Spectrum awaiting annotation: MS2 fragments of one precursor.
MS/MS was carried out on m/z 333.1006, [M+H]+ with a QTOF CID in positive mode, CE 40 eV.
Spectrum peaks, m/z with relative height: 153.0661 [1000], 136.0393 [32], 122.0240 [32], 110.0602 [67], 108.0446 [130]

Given [M+H]+, one obtains M = 333.1006 - 1.0073 = 332.0933 Da.
Elemental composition C17H17ClN2O3 (+1.7 ppm, RDBE 10), picked from 83 formulas within 10 ppm.
Here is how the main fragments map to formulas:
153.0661 C7H9N2O2+, loss of C10H9ClO
136.0393 C7H6NO2+, loss of C10H12ClNO
122.0240 C6H4NO2+, loss of C11H14ClNO
110.0602 C6H8NO+, loss of C11H10ClNO2
108.0446 C6H6NO+, loss of C11H12ClNO2
This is N-(8-chloro-2,3,4,5-tetrahydro-1-benzoxepin-5-yl)-1-methyl-6-oxo-1,6-dihydropyridine-3-carboxamide (C17H17ClN2O3): Cn1cc(C(=O)NC2CCCOc3cc(Cl)ccc32)ccc1=O
